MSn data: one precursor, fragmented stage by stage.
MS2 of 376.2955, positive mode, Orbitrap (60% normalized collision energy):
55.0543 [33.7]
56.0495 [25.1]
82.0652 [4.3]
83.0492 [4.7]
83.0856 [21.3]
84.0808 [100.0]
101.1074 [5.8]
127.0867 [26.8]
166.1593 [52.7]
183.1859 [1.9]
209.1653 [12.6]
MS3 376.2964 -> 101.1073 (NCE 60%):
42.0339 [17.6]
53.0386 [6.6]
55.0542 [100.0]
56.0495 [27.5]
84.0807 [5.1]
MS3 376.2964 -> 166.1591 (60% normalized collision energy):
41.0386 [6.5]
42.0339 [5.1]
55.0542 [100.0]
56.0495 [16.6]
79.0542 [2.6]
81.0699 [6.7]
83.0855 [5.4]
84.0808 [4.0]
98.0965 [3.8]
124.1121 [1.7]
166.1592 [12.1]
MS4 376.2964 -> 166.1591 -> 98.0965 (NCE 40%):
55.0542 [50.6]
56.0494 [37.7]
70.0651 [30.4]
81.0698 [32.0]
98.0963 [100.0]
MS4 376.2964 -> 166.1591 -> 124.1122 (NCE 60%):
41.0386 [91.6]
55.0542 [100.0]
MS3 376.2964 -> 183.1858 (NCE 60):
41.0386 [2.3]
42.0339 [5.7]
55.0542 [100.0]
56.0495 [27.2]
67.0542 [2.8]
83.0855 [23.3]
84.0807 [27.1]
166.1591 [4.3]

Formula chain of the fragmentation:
C22H38N3O2+ -(C17H25NO2)-> C5H13N2+
C22H38N3O2+ -(C11H18N2O2)-> C11H20N+ -(C5H8)-> C6H12N+
C22H38N3O2+ -(C11H18N2O2)-> C11H20N+ -(C3H6)-> C8H14N+
C22H38N3O2+ -(C11H15NO2)-> C11H23N2+
adduct	[M+H]+
formula	C22H37N3O2
smiles	O=C(NC1CCN(C2CCCCC2)CC1)NC1C2CCOC2C12CCCC2
